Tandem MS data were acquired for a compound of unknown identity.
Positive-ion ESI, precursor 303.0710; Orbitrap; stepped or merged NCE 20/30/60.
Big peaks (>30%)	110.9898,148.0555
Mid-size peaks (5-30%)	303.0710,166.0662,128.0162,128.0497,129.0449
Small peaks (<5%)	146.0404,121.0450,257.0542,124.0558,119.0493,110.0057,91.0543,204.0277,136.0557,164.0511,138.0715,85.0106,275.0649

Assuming [M+H]+, subtracting the adduct gives 303.0710 - 1.0073 = 302.0637 Da for the neutral.
Of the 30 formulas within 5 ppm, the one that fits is C14H11FN4OS (-0.1 ppm, RDBE 11).
Explained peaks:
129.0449 C8H5N2+, loss of C6H7FN2OS
128.0162 C5H6NOS+, loss of C9H6FN3
110.9898 C5H3OS+, loss of C9H9FN4
Substructure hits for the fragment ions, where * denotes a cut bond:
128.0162 *NC(=O)c1cccs1
110.9898 *C(=O)c1cccs1
Pretty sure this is O=C(NCc1cn(-c2ccc(F)cc2)nn1)c1cccs1 - formula checks out as C14H11FN4OS.
